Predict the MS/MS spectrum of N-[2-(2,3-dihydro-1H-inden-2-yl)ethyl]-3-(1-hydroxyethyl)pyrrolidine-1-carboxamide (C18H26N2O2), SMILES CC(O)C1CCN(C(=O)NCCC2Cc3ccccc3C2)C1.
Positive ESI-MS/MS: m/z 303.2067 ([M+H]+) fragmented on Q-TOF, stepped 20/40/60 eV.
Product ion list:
STRONG, > 30 % | 98.097 [C6H12N+], 116.108 [C6H14NO+], 303.208 [C18H27N2O2+]
MEDIUM, 5–30 % | 69.071 [C5H9+], 117.070 [C9H9+], 142.087 [C7H12NO2+], 145.102 [C11H13+]
WEAK, ≤ 5 % | 68.050 [C4H6N+], 69.058 [C4H7N+], 70.066 [C4H8N+], 81.071 [C6H9+], 91.055 [C7H7+], 115.055 [C9H7+], 285.197 [C18H25N2O+]
CCS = 171.4
